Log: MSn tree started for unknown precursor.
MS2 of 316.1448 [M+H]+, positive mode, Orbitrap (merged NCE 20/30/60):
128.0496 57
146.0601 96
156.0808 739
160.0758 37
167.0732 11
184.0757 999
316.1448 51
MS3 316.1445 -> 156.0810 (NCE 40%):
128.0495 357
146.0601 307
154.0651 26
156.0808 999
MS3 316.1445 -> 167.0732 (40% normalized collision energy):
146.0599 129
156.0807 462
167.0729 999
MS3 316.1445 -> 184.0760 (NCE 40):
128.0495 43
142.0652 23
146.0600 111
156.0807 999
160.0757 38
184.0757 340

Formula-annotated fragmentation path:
C20H18N3O+ -(C9H8N2O)-> C11H10N+
C20H18N3O+ -(C8H9N2O)-> C12H9N+
C20H18N3O+ -(C8H8N2)-> C12H10NO+
Formula: C20H17N3O
Smiles: O=C(CCc1ccc2ccccc2n1)Nc1cccc2cc[nH]c12
